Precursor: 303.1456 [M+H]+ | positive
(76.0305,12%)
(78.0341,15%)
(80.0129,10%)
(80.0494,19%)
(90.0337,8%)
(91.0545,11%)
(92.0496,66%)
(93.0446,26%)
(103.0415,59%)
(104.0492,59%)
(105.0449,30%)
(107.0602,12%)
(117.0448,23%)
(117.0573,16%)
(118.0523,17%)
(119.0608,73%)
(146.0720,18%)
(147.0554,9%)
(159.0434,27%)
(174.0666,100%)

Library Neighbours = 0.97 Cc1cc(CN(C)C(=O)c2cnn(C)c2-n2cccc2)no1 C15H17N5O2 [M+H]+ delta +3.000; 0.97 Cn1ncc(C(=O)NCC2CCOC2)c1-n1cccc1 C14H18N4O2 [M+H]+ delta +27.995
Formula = C15H18N4O3
Fragments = 174.0666 C9H8N3O+, 117.0448 C7H5N2+, 93.0446 C5H5N2+, 92.0496 C6H6N+, 80.0494 C5H6N+
Smiles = Cn1ncc(C(=O)NC2CCC(C(=O)O)C2)c1-n1cccc1
Instrument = Bruker timsTOF Pro 2
Collision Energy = 60 eV
Ccs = 167.6
